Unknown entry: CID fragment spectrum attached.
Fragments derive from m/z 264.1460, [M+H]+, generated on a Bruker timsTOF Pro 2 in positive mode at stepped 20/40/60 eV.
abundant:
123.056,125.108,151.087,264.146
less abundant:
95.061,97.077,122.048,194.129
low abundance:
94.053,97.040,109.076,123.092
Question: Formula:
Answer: C12H17N5O2
Question: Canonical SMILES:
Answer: CCn1nc(C)c(C(=O)NC(C)c2ncon2)c1C
